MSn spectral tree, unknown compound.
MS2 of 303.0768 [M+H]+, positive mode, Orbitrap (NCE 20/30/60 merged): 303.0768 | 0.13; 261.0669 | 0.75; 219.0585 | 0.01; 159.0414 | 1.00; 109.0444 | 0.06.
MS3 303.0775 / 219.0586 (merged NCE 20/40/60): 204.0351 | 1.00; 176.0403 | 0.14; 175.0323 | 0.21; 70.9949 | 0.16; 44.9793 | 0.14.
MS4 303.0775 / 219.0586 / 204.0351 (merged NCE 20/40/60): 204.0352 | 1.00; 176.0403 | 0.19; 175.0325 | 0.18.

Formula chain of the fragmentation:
C13H14F3N2OS+, minus C2H3F3 gives C11H11N2OS+, minus CH3 gives C10H8N2OS+
Q: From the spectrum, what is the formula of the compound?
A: C13H13F3N2OS
Q: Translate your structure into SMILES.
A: CC(=O)N1CCN=C1SCc1cccc(C(F)(F)F)c1
